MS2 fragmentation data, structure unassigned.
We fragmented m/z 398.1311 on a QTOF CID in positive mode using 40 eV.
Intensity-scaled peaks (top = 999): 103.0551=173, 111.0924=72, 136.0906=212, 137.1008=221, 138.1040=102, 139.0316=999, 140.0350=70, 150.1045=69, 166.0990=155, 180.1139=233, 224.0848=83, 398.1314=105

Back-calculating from [M+H]+, 398.1311 - 1.0073 yields a neutral mass of 397.1238 Da.
Accurate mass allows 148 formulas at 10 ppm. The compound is C18H24ClN3O3S (+2.9 ppm, 8 rings plus double bonds).
Observed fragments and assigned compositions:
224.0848 C10H14N3OS+, loss of C8H11ClO2
180.1139 C9H14N3O+, loss of C9H11ClO2S
139.0316 C8H8Cl+, loss of C10H17N3O3S
111.0924 C6H11N2+, loss of C12H14ClNO3S
103.0551 C8H7+, loss of C10H18ClN3O3S
Substructure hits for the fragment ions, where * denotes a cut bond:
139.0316 *CCc1ccccc1Cl
111.0924 *c1c(C)nn(C)c1C
103.0551 *CCc1ccccc1*
Taken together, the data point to Cc1nn(C)c(C)c1C1COCCN1S(=O)(=O)CCc1ccccc1Cl (C18H24ClN3O3S).
Stereochemistry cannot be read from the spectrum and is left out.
